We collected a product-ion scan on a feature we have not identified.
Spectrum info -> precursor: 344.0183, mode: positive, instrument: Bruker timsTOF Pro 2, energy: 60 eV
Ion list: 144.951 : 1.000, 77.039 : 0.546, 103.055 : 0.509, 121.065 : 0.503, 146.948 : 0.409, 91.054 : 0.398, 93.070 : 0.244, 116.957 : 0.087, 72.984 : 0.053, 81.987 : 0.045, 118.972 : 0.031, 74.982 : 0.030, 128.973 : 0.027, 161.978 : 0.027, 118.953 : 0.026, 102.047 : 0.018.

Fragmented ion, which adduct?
[M+H]+
Neutral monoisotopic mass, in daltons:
343.0104
Which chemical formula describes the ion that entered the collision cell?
C14H15ClNO3S2+
Major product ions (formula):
144.951 C5H2ClOS+, 103.055 C8H7+, 77.039 C6H5+
Suggest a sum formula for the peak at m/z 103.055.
C8H7+
Which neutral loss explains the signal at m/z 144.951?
C9H13NO2S
Key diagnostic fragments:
91.054 = benzyl/tropylium; 77.039 = phenyl
What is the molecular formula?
C14H14ClNO3S2
Degree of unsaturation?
8
Anyone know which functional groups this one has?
amide; sulfone; benzene ring; thiophene; aryl chloride
Q: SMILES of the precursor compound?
CC(NC(=O)c1sccc1Cl)c1ccc(S(C)(=O)=O)cc1
